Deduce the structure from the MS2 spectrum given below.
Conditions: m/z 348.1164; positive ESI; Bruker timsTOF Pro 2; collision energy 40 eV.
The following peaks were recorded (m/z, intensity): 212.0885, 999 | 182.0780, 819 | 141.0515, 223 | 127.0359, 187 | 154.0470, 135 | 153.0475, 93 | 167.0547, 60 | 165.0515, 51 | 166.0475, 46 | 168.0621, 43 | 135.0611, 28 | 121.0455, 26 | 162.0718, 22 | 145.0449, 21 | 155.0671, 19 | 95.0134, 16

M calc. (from [M+H]+): 348.1164 - 1.0073 = 347.1091 Da
formula_candidates=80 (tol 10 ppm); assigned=C17H15F2N3O3; error=+2.8 ppm; rdbe=11
Going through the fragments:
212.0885 C11H12F2NO+, loss of C6H4N2O2
182.0780 C10H10F2N+, loss of C7H6N2O3
167.0547 C9H7F2N+, loss of C8H9N2O3
165.0515 C10H7F2+, loss of C7H9N3O3
154.0470 C8H6F2N+, loss of C9H10N2O3
141.0515 C8H7F2+, loss of C9H9N3O3
127.0359 C7H5F2+, loss of C10H11N3O3
Conclusion: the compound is c1(-c2nnc(CN3CCOC(c4ccc(F)c(F)c4)C3)o2)ccco1, formula C17H15F2N3O3.
